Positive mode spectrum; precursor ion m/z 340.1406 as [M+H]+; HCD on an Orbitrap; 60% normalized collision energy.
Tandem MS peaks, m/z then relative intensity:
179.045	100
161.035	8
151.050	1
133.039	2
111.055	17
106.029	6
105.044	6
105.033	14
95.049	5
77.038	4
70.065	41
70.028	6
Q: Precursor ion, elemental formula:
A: C17H18N5O3+
Q: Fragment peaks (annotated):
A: 161.035 C8H5N2O2+, 111.055 C5H7N2O+, 105.044 C6H5N2+, 70.065 C4H8N+, 70.028 C3H4NO+
Q: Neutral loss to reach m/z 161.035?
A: C9H13N3O
Q: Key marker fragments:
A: 70.065 = pyrrolinium (proline/pyrrolidine immonium)
Q: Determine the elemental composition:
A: C17H17N5O3
Q: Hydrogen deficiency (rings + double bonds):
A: 12
Q: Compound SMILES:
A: Cc1nccc(OC2CCN(C(=O)c3cc(-c4ccco4)[nH]n3)C2)n1
